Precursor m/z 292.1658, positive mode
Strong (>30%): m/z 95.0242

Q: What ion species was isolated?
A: [M+H-H2O]+
Q: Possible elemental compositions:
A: C15H23N3O4 (+0.8 ppm), C15H29ClFNS (-0.8 ppm), C9H24N7O3P (+4.1 ppm), C14H26F2NO2P (+7.0 ppm), C13H22F3N3O2 (+8.7 ppm); 20 CHNOPSFCl formulas within 10 ppm
Q: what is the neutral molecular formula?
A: C15H23N3O4
Q: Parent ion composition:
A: C15H22N3O3+
Q: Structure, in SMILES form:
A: CC(C)n1ccc(C(=O)NCC2(CC(=O)O)CCOCC2)n1
Q: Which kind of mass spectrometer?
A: Bruker timsTOF Pro 2
Q: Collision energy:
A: 60 eV
Q: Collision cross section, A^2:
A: 167.2
